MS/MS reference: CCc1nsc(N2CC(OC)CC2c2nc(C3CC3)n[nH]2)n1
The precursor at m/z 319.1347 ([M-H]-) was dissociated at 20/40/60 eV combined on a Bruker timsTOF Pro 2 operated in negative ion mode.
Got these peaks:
strong (>30%): 146.0721 [C8H8N3-] 200.0943 287.1085 [C13H15N6S-] 319.1349 [C14H19N6OS-]
medium (5-30%): 128.0285 [C4H6N3S-] 134.0717 [C7H8N3-] 158.0719 [C9H8N3-] 178.0986 [C9H12N3O-] 190.0985 [C10H12N3O-]
weak (<5%): 148.0882 [C8H10N3-] 163.0744 173.0826 [C9H9N4-] 304.1131 [C13H16N6OS-]
CCS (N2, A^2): 181.8
